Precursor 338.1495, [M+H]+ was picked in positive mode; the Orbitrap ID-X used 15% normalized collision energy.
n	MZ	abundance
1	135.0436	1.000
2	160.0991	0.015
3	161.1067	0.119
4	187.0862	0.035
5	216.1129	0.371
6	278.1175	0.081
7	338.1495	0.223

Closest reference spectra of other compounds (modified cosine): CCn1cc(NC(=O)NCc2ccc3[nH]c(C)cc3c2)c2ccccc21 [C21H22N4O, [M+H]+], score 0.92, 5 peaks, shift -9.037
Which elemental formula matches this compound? C19H19N3O3
Fragmentation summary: 216.1129 C12H14N3O+; 161.1067 C10H13N2+; 135.0436 C8H7O2+
Diagnostic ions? 135.0436 = methylenedioxybenzyl or methoxybenzoyl
RDBE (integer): 12
Connectivity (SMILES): N(Cc1ccc2c(c1)OCO2)C(=O)Nc1cn(CC)c2ccccc12
